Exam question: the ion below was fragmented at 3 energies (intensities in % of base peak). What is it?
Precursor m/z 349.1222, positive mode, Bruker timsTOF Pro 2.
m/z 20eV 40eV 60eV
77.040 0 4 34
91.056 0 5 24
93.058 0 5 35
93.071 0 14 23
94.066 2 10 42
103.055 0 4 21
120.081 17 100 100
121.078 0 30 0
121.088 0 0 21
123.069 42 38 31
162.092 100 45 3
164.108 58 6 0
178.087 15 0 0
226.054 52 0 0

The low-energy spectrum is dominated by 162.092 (C10H12NO+), the high-energy spectrum by 120.081 (C8H10N+).
How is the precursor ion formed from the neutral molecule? [M+H]+
MS2 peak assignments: 226.054 C10H12NO3S+; 164.108 C10H14NO+; 162.092 C10H12NO+; 123.069 C7H9NO+; 120.081 C8H10N+; 103.055 C8H7+; 94.066 C6H8N+; 93.058 C6H7N+
Suggest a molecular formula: C17H20N2O4S
Write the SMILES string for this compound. COc1cccc(NS(=O)(=O)c2c(C)cc(NC(C)=O)cc2C)c1
